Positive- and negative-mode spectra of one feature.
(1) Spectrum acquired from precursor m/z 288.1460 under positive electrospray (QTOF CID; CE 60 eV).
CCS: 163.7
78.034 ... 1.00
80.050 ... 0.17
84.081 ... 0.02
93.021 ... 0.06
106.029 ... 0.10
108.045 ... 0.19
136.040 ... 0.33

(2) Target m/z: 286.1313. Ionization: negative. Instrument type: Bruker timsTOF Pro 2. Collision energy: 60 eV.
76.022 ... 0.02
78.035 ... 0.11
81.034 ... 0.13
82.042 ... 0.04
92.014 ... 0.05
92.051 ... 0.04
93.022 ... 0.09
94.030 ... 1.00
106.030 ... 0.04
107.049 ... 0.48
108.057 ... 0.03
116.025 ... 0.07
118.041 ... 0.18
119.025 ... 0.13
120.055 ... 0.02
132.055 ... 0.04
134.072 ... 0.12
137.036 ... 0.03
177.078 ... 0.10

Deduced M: 287.1387 from 288.1460 as [M+H]+, 287.1386 from 286.1313 as [M-H]-.
1. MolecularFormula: C14H17N5O2
2. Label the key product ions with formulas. from the [M+H]+ precursor, 136.040 C7H6NO2+, 108.045 C6H6NO+, 106.029 C6H4NO+, 80.050 C5H6N+, 78.034 C5H4N+
3. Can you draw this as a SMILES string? COc1ncccc1C(=O)N1CCCCC1c1nc[nH]n1
4. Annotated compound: 2-methoxy-3-[2-(1H-1,2,4-triazol-3-yl)piperidine-1-carbonyl]pyridine
